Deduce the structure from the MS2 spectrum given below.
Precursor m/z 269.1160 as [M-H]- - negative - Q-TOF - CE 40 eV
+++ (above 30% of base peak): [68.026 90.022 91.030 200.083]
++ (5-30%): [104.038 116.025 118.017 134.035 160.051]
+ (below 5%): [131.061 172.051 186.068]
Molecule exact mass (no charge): 270.1229
Formula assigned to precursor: C13H13N6O-
List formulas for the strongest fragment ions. 200.083 C11H10N3O-, 160.051 C8H6N3O-, 91.030 C5H3N2-, 90.022 C5H2N2-, 68.026 C2H2N3-
What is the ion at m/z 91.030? C5H3N2-
What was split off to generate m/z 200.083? C2H3N3
Give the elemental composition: C13H14N6O
Equivalents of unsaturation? 10
Detected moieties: amide; nitrile; pyrrolidine
Which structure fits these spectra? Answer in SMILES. N#Cc1c[nH]c(C(=O)N2CCCC2Cn2ccnn2)c1
